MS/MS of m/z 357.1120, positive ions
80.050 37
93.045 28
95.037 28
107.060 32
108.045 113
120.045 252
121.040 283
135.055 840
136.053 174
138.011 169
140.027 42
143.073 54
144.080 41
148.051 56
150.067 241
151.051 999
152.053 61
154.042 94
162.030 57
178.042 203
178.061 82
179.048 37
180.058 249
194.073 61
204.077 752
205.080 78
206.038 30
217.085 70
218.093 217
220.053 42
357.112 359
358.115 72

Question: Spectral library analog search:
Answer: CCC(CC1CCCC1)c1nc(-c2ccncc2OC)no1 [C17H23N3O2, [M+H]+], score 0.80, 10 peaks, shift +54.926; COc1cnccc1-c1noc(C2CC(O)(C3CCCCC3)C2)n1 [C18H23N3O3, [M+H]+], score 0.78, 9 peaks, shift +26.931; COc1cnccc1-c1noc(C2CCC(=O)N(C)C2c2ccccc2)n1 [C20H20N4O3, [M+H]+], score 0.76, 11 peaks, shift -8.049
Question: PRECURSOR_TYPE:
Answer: [M+H]+
Question: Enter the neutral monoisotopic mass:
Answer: 356.1040
Question: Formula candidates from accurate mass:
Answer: C10H19Cl2FN8O (+1.2 ppm), C18H17ClN4O2 (+2.0 ppm), C17H21ClO6 (+5.8 ppm), C11H14ClFN10O (+6.4 ppm); 110 CHNOPSFCl formulas within 10 ppm
Question: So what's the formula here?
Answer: C18H17ClN4O2
Question: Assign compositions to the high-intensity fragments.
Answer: 218.093 C11H12N3O2+, 204.077 C10H10N3O2+, 180.058 C10H11ClN+, 178.042 C10H9ClN+, 150.067 C7H8N3O+, 138.011 C7H5ClN+, 121.040 C6H5N2O+, 108.045 C6H6NO+
Question: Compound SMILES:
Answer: c1ccc(N2CCC(c3nc(-c4ccncc4OC)no3)C2)c(Cl)c1
Question: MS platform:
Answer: Bruker timsTOF Pro 2
Question: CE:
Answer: 40 eV
Question: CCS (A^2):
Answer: 189.7
